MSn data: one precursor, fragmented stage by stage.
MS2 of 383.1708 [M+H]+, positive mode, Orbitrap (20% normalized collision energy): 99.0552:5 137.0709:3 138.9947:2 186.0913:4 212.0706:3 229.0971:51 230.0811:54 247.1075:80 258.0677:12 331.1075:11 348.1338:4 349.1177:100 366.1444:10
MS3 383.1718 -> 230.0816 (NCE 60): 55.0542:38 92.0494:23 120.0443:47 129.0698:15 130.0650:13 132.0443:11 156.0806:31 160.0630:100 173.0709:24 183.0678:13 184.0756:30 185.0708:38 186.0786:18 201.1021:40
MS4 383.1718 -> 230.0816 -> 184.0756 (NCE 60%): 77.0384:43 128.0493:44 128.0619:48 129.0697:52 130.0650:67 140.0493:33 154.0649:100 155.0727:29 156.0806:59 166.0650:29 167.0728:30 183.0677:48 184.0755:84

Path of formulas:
C20H23N4O4+ -(C7H11N3O)-> C13H12NO3+ -(CH2O2)-> C12H10NO+
Formula: C20H22N4O4
Smiles: C(N)(=O)c1ccccc1NC(=O)CCCCC(=O)Nc1ccccc1C(N)=O
